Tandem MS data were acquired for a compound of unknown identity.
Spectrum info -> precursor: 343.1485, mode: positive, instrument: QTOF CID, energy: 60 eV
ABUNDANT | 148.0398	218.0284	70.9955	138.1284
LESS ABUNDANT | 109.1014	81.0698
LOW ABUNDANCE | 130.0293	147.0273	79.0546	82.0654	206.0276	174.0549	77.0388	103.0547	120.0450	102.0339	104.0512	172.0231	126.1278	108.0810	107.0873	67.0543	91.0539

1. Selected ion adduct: [M+H]+
2. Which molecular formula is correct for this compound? C19H22N2O2S
3. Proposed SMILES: C1C(C)CC2CCC1N2Cc1csc(-c2ccc(C(=O)O)cc2)n1
